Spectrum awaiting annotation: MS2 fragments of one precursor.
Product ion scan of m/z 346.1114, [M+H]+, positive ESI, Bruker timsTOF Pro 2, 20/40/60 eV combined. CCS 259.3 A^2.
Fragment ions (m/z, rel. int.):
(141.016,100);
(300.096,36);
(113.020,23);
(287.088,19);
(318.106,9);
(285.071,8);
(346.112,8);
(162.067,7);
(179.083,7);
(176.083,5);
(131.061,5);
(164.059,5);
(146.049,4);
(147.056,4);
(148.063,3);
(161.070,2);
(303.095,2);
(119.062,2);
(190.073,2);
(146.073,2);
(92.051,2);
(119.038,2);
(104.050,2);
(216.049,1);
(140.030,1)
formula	C16H13F2N5O2
groups	amide; methoxy; benzene ring; aryl fluoride
smiles	COc1ccc(NC(=O)c2c(F)cccc2F)cc1-n1nnnc1C
name	2,6-difluoro-N-[4-methoxy-3-(5-methyl-1H-1,2,3,4-tetrazol-1-yl)phenyl]benzamide
